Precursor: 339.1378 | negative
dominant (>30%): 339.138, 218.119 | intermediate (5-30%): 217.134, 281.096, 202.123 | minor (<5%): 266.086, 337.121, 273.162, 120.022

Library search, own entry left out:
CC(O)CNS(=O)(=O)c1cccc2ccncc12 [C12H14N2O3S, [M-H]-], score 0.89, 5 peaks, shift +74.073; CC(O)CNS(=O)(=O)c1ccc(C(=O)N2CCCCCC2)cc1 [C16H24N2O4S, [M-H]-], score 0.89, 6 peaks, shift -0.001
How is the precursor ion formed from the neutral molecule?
[M-H]-
Formula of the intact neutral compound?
C16H24N2O4S
What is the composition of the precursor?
C16H23N2O4S-
Output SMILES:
O=S(=O)(NC(C)CO)c1ccc(C(=O)N2CCC(C)(C)C2)cc1
MS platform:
Bruker timsTOF Pro 2
Energy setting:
20/40/60 eV combined
Collision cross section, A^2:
186.2
